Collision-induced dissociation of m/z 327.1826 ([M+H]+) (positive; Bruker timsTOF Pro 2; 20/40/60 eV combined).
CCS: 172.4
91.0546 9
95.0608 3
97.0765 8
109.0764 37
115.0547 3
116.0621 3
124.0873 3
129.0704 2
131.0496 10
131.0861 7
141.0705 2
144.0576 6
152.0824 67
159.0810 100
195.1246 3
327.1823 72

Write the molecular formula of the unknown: C18H22N4O2
Equivalents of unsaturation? 10
Notes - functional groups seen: urea, benzene ring, furan, pyrazole
Give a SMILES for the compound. c1cccc2oc(C(C)NC(=O)NCc3cc(C)nn3C)c(C)c12
